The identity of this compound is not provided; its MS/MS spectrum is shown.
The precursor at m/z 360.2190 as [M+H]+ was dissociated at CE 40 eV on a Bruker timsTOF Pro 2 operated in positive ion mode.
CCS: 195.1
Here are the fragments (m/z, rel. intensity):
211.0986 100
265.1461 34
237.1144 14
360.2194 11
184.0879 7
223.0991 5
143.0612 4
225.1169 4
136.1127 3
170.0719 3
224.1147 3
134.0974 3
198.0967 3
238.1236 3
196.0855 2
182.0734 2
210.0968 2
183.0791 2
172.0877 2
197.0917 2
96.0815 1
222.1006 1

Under [M+H]+, neutral M equals 360.2190 - 1.0073 = 359.2117 Da.
Neutral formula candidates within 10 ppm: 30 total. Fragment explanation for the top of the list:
C19H34FNS2 +0.1 ppm, 82%
C22H25N5 +2.0 ppm, 91%
C21H29NO4 +5.7 ppm, 87%
Taking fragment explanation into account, C22H25N5 ranks highest (+2.0 ppm; RDBE 13).
Annotated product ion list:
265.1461 C16H17N4+, loss of C6H9N
237.1144 C14H13N4+, loss of C8H13N
223.0991 C13H11N4+, loss of C9H15N
211.0986 C12H11N4+, loss of C10H15N
184.0879 C11H10N3+, loss of C11H16N2
170.0719 C10H8N3+, loss of C12H18N2
136.1127 C9H14N+, loss of C13H12N4
These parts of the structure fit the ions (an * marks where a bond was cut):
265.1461 *C1CCN(c2nc3cc(C)nn3c3ccccc23)CC1
184.0879 *c1nc2cc(C)nn2c2ccccc12
170.0719 *c1cc2nc(*)c3ccccc3n2n1
Name: 4-(2,5-dimethyl-1H-pyrrol-1-yl)-1-{2-methylpyrazolo[1,5-a]quinazolin-5-yl}piperidine; Formula: C22H25N5; SMILES: Cc1cc2nc(N3CCC(n4c(C)ccc4C)CC3)c3ccccc3n2n1
